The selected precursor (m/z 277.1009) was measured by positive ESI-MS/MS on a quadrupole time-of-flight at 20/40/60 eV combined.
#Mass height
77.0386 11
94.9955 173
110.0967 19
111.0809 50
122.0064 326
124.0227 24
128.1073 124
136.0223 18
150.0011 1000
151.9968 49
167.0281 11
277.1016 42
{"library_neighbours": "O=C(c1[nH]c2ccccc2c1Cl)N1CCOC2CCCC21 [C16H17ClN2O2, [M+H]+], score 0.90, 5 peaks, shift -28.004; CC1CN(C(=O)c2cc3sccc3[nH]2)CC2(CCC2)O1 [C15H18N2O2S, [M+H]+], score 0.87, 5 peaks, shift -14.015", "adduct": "[M+H]+", "formula": "C14H16N2O2S", "fragments": "150.0011 C7H4NOS+, 128.1073 C7H14NO+, 122.0064 C6H4NS+, 111.0809 C7H11O+", "smiles": "O=C(NC1CC12CCOCC2)c1cc2sccc2[nH]1"}
